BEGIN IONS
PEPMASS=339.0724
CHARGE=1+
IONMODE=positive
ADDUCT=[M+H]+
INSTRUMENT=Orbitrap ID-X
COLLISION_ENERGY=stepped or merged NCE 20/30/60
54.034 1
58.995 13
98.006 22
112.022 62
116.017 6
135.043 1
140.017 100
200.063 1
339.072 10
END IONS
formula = C14H12F2N4O2S
smiles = c1csc(CCc2nc(-c3cccnc3OCC(F)F)no2)n1
